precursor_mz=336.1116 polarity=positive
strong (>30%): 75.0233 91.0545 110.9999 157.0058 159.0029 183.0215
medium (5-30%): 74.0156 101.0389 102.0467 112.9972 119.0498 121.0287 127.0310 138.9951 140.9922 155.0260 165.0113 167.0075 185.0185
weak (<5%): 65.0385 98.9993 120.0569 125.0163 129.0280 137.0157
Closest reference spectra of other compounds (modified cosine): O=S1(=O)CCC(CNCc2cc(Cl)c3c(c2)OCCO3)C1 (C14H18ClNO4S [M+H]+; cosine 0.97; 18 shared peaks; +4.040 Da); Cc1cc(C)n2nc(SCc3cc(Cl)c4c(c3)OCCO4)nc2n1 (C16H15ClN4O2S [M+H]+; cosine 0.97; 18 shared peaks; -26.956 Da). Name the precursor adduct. [M+H]+. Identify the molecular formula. C16H18ClN3O3. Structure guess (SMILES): Cc1nc(C2CCCN2Cc2cc(Cl)c3c(c2)OCCO3)no1. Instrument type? Bruker timsTOF Pro 2. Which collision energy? 60 eV. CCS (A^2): 176.6.
